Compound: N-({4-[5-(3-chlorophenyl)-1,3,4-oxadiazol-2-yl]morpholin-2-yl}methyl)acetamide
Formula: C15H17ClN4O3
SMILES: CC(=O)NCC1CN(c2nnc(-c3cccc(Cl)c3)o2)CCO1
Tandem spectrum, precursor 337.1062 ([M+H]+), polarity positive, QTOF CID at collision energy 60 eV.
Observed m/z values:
111.000; 1000 [C6H4Cl+] | 137.003; 250 | 179.001; 227 [C8H4ClN2O+] | 138.011; 168 | 75.024; 106 [C6H3+] | 151.006; 72 [C7H4ClN2+] | 153.022; 56 [C7H6ClN2+]
Collision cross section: 179.2
